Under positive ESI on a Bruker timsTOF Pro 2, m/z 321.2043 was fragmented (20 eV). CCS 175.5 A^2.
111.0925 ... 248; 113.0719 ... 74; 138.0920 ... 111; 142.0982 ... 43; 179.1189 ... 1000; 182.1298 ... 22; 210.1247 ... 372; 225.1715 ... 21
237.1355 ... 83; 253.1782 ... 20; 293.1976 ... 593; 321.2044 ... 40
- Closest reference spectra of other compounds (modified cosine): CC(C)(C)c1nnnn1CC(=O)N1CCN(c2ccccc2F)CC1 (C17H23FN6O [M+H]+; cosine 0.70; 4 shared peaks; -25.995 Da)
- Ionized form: [M+H]+
- Possible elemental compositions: C13H29N4O3P (-2.2 ppm), C15H24N6O2 (+3.0 ppm), C15H32N2OS2 (+4.4 ppm), C16H33O2PS (+9.8 ppm); 22 CHNOPSFCl formulas within 10 ppm
- Neutral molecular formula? C15H24N6O2
- Can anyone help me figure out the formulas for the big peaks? 179.1189 C10H15N2O+; 138.0920 C8H12NO+; 111.0925 C6H11N2+
- Inferred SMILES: CC(C)(C)c1nnnn1CC(=O)N1CCN(C(=O)C2CC2)CC1
